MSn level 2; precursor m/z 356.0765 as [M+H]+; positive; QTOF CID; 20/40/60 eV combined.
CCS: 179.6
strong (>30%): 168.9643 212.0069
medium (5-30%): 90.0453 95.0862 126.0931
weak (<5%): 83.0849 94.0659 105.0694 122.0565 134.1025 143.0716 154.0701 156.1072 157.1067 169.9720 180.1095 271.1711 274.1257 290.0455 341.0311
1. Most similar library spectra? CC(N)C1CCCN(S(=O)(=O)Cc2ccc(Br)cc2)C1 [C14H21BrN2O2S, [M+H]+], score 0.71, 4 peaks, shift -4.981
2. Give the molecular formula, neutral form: C16H15F2NO4S
3. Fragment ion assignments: 105.0694 C8H9+
4. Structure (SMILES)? COC(=O)C(Cc1ccccc1)NS(=O)(=O)c1cc(F)cc(F)c1
5. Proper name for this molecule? methyl (2S)-2-(3,5-difluorobenzenesulfonamido)-3-phenylpropanoate
